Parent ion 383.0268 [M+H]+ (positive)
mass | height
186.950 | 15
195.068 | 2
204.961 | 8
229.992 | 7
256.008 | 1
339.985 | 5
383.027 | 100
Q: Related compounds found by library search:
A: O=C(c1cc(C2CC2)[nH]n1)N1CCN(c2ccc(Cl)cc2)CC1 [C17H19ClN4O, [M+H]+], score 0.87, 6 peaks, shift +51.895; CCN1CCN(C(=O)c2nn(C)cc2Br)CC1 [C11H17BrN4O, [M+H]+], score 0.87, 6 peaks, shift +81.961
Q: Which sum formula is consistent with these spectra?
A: C15H16BrClN4O
Q: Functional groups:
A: amide, aniline nitrogen, benzene ring, piperazine, pyrazole, aryl chloride, aryl bromide
Q: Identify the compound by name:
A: 1-[(4-bromo-1-methyl-1H-pyrazol-3-yl)carbonyl]-4-(3-chlorophenyl)piperazine
Q: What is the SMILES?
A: Cn1cc(Br)c(C(=O)N2CCN(c3cccc(Cl)c3)CC2)n1
Q: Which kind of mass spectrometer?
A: Orbitrap ID-X
Q: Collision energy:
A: 15% (normalized)
